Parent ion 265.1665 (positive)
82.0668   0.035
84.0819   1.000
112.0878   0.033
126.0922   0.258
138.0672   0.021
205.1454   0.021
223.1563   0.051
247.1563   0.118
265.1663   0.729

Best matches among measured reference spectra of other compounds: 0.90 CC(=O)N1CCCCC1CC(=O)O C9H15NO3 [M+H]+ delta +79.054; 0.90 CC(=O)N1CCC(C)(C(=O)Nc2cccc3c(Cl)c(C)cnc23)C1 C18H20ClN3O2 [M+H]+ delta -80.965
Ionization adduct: [M+H]+
Formula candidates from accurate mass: C13H20N4O2 (+2.3 ppm), C11H25N2O3P (-4.0 ppm), C8H21ClN8 (+5.5 ppm); 7 CHNOPSFCl formulas within 10 ppm
Which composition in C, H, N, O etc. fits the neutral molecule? C13H20N4O2
Which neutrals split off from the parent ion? H2O (water) to 247.1563
Name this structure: 1-acetyl-N-(1,3-dimethyl-1H-pyrazol-4-yl)-3-methylpyrrolidine-3-carboxamide
Please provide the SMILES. CC(=O)N1CCC(C)(C(=O)Nc2cn(C)nc2C)C1
Which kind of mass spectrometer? Bruker timsTOF Pro 2
Collision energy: 20/40/60 eV combined
CCS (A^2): 162.2
